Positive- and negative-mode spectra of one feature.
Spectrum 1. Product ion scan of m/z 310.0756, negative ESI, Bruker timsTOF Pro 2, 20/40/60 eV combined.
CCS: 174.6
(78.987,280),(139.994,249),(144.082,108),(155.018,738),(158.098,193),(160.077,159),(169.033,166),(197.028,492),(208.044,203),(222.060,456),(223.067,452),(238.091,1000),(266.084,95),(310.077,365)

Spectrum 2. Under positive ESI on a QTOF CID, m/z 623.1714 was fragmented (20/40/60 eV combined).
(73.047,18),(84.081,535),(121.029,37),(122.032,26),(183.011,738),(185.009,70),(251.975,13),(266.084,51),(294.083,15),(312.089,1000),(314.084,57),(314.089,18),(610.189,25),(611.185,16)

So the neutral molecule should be 311.0829 from 310.0756 as [M-H]-; 311.0821 from 623.1714 as [2M+H]+.
formula	C14H17NO5S
fragments	from the [2M+H]+ precursor, 312.089 C14H18NO5S+; 266.084 C13H16NO3S+; 183.011 C8H7O3S+; 121.029 C7H5O2+; 84.081 C5H10N+
smiles	CC(C(=O)O)N(C(=O)c1ccc(S(C)(=O)=O)cc1)C1CC1
